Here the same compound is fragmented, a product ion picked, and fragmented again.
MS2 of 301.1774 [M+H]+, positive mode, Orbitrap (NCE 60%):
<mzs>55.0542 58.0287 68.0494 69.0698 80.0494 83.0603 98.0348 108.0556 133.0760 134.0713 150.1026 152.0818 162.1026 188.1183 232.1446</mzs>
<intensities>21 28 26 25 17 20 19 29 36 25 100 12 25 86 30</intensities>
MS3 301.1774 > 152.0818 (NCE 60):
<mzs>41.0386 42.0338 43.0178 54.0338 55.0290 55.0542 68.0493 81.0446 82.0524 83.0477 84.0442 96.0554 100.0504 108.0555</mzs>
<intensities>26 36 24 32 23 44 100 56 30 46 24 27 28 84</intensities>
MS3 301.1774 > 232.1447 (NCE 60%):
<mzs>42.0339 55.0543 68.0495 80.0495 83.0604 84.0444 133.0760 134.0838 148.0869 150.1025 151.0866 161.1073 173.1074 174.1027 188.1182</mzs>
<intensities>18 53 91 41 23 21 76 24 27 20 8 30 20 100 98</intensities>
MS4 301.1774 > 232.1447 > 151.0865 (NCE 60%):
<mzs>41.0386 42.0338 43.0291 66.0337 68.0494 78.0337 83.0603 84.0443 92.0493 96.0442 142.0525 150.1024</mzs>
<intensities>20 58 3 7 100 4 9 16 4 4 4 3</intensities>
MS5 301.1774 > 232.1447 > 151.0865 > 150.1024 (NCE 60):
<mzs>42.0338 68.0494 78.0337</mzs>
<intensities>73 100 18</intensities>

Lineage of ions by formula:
C15H21N6O+ -(C8H11N3)-> C7H10N3O+
C15H21N6O+ -(C2H3N3)-> C13H18N3O+
1. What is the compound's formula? C15H20N6O
2. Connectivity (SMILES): Cc1cc(NCC2CCC(c3ncn[nH]3)O2)nc(C2CC2)n1
